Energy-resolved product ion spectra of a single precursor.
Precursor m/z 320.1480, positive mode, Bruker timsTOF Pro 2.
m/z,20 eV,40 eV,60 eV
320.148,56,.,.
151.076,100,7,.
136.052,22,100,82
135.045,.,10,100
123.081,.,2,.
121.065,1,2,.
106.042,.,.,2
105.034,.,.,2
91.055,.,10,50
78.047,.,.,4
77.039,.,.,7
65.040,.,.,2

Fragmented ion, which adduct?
[M+H]+
Assigned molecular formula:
C15H20F3NO3
Q: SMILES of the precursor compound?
COc1cccc(CN2CCC(O)(C(F)(F)F)CC2)c1OC
What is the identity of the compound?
1-[(2,3-dimethoxyphenyl)methyl]-4-(trifluoromethyl)piperidin-4-ol
